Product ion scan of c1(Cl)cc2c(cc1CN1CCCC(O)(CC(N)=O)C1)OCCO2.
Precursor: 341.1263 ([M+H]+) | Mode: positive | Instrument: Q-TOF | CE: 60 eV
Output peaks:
91.0555:23[C7H7+] 111.0007:25[C6H4Cl+] 127.0320:11[C7H8Cl+] 138.9960:13[C7H4ClO+] 155.0267:23[C8H8ClO+] 157.0061:100[C7H6ClO2+] 165.0111:12[C9H6ClO+] 183.0217:95[C9H8ClO2+]
